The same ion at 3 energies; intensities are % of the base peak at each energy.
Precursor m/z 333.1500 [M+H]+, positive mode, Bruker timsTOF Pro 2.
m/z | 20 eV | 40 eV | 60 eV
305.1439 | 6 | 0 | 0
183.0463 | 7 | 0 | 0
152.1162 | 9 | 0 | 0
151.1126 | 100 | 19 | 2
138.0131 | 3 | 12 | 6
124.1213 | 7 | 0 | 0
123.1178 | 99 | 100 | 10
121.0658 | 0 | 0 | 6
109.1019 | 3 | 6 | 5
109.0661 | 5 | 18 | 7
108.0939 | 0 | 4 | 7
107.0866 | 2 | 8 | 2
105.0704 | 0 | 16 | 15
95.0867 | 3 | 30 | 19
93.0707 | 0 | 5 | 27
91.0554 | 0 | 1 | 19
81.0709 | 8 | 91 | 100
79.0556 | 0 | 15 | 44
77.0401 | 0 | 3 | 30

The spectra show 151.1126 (C10H15O+) as the strongest signal at low energy, with 81.0709 (C6H9+) taking its place at high energy.
formula: C15H20N6OS
smiles: CC(C)=CC1C(C(=O)NCc2nc(-c3nn[nH]n3)cs2)C1(C)C
